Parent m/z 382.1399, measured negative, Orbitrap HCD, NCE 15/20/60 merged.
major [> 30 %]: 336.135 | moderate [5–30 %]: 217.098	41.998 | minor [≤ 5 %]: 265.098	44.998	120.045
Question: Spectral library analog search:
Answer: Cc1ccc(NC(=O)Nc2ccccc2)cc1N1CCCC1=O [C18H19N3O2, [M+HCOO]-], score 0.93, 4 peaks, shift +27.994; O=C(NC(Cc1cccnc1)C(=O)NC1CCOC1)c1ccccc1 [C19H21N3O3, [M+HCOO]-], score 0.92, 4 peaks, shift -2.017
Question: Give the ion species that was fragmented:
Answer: [M+HCOO]-
Question: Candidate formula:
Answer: C19H19N3O3
Question: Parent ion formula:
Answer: C20H20N3O5-
Question: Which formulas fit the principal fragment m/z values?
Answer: 336.135 C19H18N3O3-; 217.098 C12H13N2O2-; 41.998 CNO-
Question: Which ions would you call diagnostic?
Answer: 41.998 = cyanate
Question: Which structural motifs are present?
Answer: amide; lactam; benzene ring
Question: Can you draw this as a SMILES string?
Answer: O=C1CCN(C(=O)c2ccc(C(=O)Nc3ccccc3)cc2)CCN1
